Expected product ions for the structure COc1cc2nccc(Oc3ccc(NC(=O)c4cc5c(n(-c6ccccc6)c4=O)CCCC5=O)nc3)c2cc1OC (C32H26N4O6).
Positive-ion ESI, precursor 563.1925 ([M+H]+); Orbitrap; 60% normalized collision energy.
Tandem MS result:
190.0502 3
206.0815 4
210.0918 3
220.0761 3
238.0867 9
266.0818 14
284.0921 100
324.0982 4
